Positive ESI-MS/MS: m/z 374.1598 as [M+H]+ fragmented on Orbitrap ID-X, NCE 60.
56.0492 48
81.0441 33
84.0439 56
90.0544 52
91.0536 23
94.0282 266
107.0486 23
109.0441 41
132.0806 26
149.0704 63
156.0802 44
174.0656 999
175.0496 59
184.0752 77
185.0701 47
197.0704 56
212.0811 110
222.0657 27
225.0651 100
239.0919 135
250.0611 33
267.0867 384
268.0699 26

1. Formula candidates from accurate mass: C16H19F4N5O (-0.1 ppm), C16H27F4NS2 (+1.1 ppm), C21H19N5O2 (-3.6 ppm), C13H20FN7O5 (+4.1 ppm); 38 CHNOPSFCl formulas within 5 ppm
2. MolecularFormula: C21H19N5O2
3. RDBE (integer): 15
4. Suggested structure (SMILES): c1(Nc2ncc(C(=O)Nc3ccccc3C)c(C)n2)nc2cc(C)ccc2o1
5. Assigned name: 4-methyl-2-[(5-methyl-1,3-benzoxazol-2-yl)amino]-N-(2-methylphenyl)-5-pyrimidinecarboxamide
